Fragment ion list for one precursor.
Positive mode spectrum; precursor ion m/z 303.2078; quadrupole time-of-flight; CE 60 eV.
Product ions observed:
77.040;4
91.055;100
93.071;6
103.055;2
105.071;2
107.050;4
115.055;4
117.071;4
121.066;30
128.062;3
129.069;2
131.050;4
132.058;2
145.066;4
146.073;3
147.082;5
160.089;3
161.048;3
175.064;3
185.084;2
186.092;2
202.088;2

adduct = [M+H]+
neutral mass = 302.1994
precursor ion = C18H27N2O2+
fragments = 121.066 C8H9O+; 93.071 C7H9+; 91.055 C7H7+
diagnostic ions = 91.055 = benzyl/tropylium, 77.040 = phenyl
formula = C18H26N2O2
rdbe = 7
groups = amide; methoxy; primary amine; benzene ring; pyrrolidine
smiles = c1ccc(CC2CCCN2C(=O)CC2(N)CCC2)c(OC)c1
